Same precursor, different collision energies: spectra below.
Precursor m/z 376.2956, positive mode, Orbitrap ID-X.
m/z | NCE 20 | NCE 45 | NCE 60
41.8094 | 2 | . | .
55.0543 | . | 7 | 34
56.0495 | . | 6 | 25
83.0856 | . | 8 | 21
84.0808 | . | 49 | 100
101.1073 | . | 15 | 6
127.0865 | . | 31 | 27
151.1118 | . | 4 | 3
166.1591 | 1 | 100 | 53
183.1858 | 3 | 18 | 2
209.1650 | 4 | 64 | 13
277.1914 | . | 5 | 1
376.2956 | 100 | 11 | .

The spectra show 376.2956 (C22H38N3O2+) as the strongest signal at low energy, with 84.0808 (C5H10N+) taking its place at high energy.
Q: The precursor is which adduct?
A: [M+H]+
Q: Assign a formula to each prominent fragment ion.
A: 209.1650 C12H21N2O+; 183.1858 C11H23N2+; 166.1591 C11H20N+; 127.0865 C6H11N2O+; 101.1073 C5H13N2+; 84.0808 C5H10N+; 83.0856 C6H11+; 56.0495 C3H6N+
Q: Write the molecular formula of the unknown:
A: C22H37N3O2
Q: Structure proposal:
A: C12CCOC1C1(CCCC1)C2NC(=O)NC1CCN(C2CCCCC2)CC1
